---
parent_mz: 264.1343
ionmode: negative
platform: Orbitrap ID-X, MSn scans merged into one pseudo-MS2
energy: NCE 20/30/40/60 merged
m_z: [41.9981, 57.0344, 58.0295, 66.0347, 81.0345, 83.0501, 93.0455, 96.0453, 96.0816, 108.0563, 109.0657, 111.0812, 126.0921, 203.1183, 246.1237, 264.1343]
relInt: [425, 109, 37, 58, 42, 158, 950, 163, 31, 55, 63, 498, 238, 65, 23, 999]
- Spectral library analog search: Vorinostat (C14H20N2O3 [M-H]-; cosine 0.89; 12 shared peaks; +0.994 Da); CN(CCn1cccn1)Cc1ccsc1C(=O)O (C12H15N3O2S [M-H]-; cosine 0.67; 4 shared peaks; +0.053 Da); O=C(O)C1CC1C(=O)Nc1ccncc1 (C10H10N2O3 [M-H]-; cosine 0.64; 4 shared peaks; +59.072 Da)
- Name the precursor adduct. [M-H]-
- What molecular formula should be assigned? C13H19N3O3
- Major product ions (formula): 126.0921 C7H12NO-; 111.0812 C7H11O-; 96.0453 C5H6NO-; 93.0455 C5H5N2-; 41.9981 CNO-
- What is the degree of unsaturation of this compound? 6
- Structure, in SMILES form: O=C(CCCCCCC(=O)Nc1cccnc1)NO
- Compound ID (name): pyroxamide
